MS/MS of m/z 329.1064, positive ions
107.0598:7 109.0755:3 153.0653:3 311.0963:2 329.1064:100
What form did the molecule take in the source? [M+H]+. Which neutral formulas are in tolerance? C8H17F5N4O2S (-0.3 ppm), C16H16N4O2S (-0.8 ppm), C14H10F2N8 (-1.6 ppm), C11H19F2N2O5P (-2.6 ppm), C9H16N10S2 (-2.9 ppm); 34 CHNOPSFCl formulas within 5 ppm. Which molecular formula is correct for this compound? C16H16N4O2S. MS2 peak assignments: 109.0755 C6H9N2+, 107.0598 C6H7N2+. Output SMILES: c1(NC(=O)c2ncnc(C)c2C)nc2ccc(OCC)cc2s1. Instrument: Orbitrap ID-X. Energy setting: NCE 20.
